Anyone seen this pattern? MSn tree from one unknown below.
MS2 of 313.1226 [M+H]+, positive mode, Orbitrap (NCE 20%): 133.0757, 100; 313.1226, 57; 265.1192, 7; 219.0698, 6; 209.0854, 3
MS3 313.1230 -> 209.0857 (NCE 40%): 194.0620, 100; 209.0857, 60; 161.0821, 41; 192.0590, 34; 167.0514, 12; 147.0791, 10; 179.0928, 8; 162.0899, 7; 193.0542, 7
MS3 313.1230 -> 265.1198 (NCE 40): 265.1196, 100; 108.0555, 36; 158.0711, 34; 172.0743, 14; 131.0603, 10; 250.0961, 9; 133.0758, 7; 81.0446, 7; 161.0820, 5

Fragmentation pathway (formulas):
C15H17N6S+ -(C6H4N2)-> C9H13N4S+
C15H17N6S+ -(CH4S)-> C14H13N6+
Q: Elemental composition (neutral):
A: C15H16N6S
Q: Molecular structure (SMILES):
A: c1(C#N)cnc(SC)nc1N(C)C1CN(c2ccccn2)C1
